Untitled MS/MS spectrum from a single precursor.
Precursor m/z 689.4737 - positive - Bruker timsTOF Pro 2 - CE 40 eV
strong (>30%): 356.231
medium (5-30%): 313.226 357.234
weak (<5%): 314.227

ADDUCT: [2M+Na]+
FORMULA: C19H31N3O2
SMILES: CC(C)(C)c1cccc(OCCCN2CCCN(C(N)=O)CC2)c1
